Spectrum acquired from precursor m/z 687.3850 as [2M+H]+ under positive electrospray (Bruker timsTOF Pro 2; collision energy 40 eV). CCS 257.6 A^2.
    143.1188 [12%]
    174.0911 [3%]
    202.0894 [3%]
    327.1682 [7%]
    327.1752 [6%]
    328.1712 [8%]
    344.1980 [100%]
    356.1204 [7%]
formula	C19H25N3O3
fragments	344.1980 C19H26N3O3+, 143.1188 C7H15N2O+
smiles	C(C(=O)N1CC(C(N)=O)CCC1C)c1ccc(N2CCCC2=O)cc1
name	6-methyl-1-{2-[4-(2-oxopyrrolidin-1-yl)phenyl]acetyl}piperidine-3-carboxamide
